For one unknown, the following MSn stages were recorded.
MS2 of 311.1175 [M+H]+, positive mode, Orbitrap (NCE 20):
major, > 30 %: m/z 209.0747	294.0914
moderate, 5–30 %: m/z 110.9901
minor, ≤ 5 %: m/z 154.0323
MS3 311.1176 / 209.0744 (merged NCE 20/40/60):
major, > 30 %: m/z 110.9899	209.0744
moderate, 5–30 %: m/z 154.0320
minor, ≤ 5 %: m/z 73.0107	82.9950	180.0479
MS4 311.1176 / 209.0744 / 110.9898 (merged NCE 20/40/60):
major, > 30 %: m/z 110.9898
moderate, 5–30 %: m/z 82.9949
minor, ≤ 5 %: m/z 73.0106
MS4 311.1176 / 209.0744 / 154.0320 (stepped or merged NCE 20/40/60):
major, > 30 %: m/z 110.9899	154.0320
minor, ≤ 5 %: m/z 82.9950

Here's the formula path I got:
C13H19N4O3S+, minus C3H6N2O2 gives C10H13N2OS+, minus C5H10N2 gives C5H3OS+
C13H19N4O3S+, minus C3H6N2O2 gives C10H13N2OS+, minus C3H5N gives C7H8NOS+
Question: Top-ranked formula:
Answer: C13H18N4O3S
Question: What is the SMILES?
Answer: NC(=O)NC(=O)CCN1CCN(C(=O)c2ccsc2)CC1
